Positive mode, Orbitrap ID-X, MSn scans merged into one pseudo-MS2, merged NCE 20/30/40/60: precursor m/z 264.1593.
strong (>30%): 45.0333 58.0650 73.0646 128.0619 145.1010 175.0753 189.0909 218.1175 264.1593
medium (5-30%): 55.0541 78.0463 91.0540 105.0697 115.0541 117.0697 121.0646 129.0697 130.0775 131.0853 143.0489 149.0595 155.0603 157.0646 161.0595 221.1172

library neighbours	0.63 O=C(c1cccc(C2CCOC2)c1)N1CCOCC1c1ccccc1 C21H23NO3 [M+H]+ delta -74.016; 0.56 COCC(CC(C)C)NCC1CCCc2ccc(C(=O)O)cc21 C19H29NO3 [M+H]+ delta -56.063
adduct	[M+H]+
neutral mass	263.1521
formula	C15H21NO3
precursor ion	C15H22NO3+
neutral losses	C2H6O (ethanol) to 218.1175
smiles	C(C)OC1CCNC(c2ccc(C(=O)OC)cc2)C1
